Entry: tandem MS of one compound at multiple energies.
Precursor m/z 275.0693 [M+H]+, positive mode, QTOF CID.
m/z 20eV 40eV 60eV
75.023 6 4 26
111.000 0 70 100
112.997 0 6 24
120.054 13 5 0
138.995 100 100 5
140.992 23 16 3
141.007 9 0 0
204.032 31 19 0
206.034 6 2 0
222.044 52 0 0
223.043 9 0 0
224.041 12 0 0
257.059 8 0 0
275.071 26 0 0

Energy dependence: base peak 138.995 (C7H4ClO+) at low CE -> 111.000 (C6H4Cl+) at high CE.
FRAGMENTS	222.044 C10H9ClN3O+, 204.032 C10H7ClN3+, 138.995 C7H4ClO+, 120.054 C6H6N3+, 111.000 C6H4Cl+, 75.023 C6H3+
FORMULA	C13H11ClN4O
SMILES	N#CCCn1ccc(NC(=O)c2ccc(Cl)cc2)n1
